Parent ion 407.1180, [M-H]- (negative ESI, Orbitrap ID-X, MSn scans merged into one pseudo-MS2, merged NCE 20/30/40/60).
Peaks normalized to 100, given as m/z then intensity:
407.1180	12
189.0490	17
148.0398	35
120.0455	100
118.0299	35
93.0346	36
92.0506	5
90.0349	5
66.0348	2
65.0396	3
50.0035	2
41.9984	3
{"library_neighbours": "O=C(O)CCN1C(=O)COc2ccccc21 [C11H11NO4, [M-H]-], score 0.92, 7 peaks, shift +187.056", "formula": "C21H20N4O3S", "smiles": "O=C(Cn1c(=O)oc2ccccc21)NCCn1nc(-c2cccs2)cc1C1CC1"}
